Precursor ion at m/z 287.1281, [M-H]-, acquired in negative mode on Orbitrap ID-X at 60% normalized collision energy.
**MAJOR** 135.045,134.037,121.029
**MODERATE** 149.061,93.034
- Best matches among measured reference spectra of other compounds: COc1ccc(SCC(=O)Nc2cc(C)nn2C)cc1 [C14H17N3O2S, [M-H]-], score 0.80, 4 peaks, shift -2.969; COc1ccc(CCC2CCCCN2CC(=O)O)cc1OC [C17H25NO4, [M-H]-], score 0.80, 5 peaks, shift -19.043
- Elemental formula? C17H20O4
- Exercise: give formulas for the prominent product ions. 149.061 C9H9O2-, 135.045 C8H7O2-, 134.037 C8H6O2-, 121.029 C7H5O2-, 93.034 C6H5O-
- Record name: (R)-3-(3-(3,4-DIMETHOXYPHENYL)-1-HYDROXYPROPYL)PHENOL
- Deduced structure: COc1ccc(CCC(O)c2cccc(O)c2)cc1OC
